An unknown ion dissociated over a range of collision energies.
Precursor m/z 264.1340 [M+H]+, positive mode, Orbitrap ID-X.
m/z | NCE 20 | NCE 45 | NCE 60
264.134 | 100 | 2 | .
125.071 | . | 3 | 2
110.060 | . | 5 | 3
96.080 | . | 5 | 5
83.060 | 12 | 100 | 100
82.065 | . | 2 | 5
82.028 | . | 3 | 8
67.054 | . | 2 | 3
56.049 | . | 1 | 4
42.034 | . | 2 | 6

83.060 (C4H7N2+) becomes the base peak at high energy, while 264.134 (C13H18N3O3+) holds that role at low energy.
FRAGMENTS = 83.060 C4H7N2+
FORMULA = C13H17N3O3
SMILES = C1CC1N1C(=O)CCC(C(=O)O)C1c1cncn1C
